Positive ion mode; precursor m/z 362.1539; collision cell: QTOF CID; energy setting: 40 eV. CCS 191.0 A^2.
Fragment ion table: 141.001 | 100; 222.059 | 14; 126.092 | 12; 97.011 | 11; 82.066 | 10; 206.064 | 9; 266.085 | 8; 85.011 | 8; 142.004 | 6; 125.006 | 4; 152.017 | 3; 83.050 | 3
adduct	[M+H]+
neutral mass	361.1460
precursor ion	C18H24N3O3S+
fragments	222.059 C11H12NO2S+; 141.001 C6H5O2S+; 97.011 C5H5S+
formula	C18H23N3O3S
rdbe	9
groups	carboxylic acid, tertiary amine, piperidine, thiophene
smiles	O=C(O)c1sccc1CN1CCC(Cc2nc(C3CCC3)no2)CC1
